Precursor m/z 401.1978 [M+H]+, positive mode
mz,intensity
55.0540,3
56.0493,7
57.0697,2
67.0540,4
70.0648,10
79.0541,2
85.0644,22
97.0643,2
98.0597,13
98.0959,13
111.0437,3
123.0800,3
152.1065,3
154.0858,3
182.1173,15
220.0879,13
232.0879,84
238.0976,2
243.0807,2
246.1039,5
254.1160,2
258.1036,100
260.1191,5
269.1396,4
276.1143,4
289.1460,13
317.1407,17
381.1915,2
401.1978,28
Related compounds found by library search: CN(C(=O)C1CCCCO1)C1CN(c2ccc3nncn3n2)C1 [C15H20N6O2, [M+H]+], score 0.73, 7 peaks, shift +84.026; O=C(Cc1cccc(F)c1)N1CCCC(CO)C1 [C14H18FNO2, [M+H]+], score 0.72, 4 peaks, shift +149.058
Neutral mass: 400.1911
Possible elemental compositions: C17H29F4N2O2P (+0.6 ppm), C18H30Cl2N6 (-0.9 ppm), C21H25FN4O3 (-1.4 ppm); 48 CHNOPSFCl formulas within 5 ppm
Composition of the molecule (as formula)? C21H25FN4O3
Which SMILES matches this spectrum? COc1ccc(-c2ncnc(N3CC(N(C)C(=O)C4CCCCO4)C3)c2F)cc1
Instrument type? Orbitrap ID-X
CE: 45% (normalized)
